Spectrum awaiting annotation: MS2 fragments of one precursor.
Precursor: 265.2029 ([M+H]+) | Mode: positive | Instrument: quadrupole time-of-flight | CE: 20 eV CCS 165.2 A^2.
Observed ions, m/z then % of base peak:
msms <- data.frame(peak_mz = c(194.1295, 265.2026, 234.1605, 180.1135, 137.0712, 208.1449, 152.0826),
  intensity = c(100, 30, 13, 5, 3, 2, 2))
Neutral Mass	264.1950
Precursor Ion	C14H25N4O+
Fragments	234.1605 C13H20N3O+, 194.1295 C10H16N3O+, 180.1135 C9H14N3O+
Neutral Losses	CH5N (methylamine) to 234.1605
Formula	C14H24N4O
Rdbe	5
Groups	amide; tertiary amine; piperazine; pyrazole
Smiles	CC(C)n1ccc(C(=O)N2CCN(C)C(C)(C)C2)n1
Name	1,2,2-trimethyl-4-[1-(propan-2-yl)-1H-pyrazole-3-carbonyl]piperazine
